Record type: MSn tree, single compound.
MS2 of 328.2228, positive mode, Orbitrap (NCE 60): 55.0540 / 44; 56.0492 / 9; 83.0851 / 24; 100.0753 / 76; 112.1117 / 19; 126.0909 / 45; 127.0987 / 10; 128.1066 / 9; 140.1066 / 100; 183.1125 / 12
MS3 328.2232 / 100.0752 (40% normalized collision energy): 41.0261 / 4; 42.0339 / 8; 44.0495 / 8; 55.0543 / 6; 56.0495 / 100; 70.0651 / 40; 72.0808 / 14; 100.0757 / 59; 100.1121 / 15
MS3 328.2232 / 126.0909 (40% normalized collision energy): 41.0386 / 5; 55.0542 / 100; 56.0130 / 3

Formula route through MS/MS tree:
C16H30N3O4+, minus C11H20N2O3 gives C5H10NO+
C16H30N3O4+, minus C9H18N2O3 gives C7H12NO+
What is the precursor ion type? [M+H]+
Which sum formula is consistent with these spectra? C16H29N3O4
Proposed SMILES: C1CC(C)CCN1C(=O)C(=O)NCC(C)(O)CN1CCOCC1
